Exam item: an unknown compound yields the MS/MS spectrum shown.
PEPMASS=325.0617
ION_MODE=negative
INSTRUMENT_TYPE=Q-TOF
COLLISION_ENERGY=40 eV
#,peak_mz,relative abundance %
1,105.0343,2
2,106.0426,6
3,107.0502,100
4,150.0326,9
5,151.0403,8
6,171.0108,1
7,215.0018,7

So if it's [M-H]-, the molecule itself is 325.0617 + 1.0073 = 326.0690 Da.
My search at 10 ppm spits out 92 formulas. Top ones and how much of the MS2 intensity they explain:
C10H8F2N8O3 +0.7 ppm, 100%
C12H14N4O5S +1.5 ppm, 100%
C13H10N8OS -2.6 ppm, 100%
C14H11N6O2P +2.7 ppm, 100%
C17H11FN2O4 -4.0 ppm, 100%
C10H8F2N8O3 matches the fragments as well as C12H14N4O5S; still, the formula is C12H14N4O5S (+1.5 ppm, RDBE 8).
Sub-formulas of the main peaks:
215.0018 C8H7O5S-, loss of C4H6N4
151.0403 C8H7O3-, loss of C4H6N4O2S
107.0502 C7H7O-, loss of C5H6N4O4S
Fragmentation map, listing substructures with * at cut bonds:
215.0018 *S(=O)(=O)c1cc(C)cc(C(=O)O)c1O
151.0403 *c1cc(C)cc(C(=O)O)c1O
107.0502 *c1cc(C)cc(*)c1O
ID: Cc1cc(C(=O)O)c(O)c(S(=O)(=O)Nc2nnn(C)c2C)c1  FORMULA: C12H14N4O5S
